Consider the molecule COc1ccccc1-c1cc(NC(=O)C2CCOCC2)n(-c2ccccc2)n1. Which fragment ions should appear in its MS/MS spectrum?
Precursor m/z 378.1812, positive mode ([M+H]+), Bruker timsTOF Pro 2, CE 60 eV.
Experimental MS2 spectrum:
104.0497:199 106.0651:188 119.0605:229 133.0524:647 234.0856:224 250.0981:310[C15H12N3O+] 251.1054:999 266.1286:250[C16H16N3O+]
Collision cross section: 195.7
